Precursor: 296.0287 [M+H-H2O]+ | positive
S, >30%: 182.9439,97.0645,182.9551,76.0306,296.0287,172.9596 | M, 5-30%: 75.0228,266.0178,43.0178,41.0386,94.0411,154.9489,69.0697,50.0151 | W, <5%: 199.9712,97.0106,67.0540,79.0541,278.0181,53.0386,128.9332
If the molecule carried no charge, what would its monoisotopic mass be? 313.0314
Composition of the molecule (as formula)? C13H16BrNO3
Precursor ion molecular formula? C13H15BrNO2+
Neutral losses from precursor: CH2O (formaldehyde) to 266.0178
Structure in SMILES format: c1c(Br)cccc1C(=O)NCC1(O)CCOCC1
Which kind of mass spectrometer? Orbitrap ID-X, MSn scans merged into one pseudo-MS2
Which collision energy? NCE 20/30/40/60 merged
